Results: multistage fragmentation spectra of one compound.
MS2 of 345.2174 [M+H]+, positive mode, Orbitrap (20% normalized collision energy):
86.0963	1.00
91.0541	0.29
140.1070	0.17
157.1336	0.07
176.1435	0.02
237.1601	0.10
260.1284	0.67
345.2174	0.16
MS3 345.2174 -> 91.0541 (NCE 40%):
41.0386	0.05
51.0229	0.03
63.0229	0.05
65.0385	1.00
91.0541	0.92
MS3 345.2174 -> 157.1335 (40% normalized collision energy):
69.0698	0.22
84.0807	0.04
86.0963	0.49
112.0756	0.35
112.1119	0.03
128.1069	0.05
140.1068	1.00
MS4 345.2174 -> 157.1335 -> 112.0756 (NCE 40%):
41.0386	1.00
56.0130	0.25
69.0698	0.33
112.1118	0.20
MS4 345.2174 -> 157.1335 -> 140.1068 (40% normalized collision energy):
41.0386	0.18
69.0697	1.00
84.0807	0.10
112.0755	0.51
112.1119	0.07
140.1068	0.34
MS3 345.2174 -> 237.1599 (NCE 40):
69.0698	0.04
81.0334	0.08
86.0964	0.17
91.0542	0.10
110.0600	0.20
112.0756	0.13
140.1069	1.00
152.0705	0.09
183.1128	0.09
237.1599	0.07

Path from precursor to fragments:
C20H29N2O3+ -(C13H22N2O3)-> C7H7+
C20H29N2O3+ -(C12H12O2)-> C8H17N2O+ -(C2H7N)-> C6H10NO+
C20H29N2O3+ -(C12H12O2)-> C8H17N2O+ -(H3N)-> C8H14NO+
C20H29N2O3+ -(C7H8O)-> C13H21N2O2+
1. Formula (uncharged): C20H28N2O3
2. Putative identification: 3-(benzyloxy)-N-[3-oxo-3-(piperidin-1-yl)propyl]cyclobutane-1-carboxamide
3. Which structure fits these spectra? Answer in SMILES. C(=O)(NCCC(=O)N1CCCCC1)C1CC(OCc2ccccc2)C1
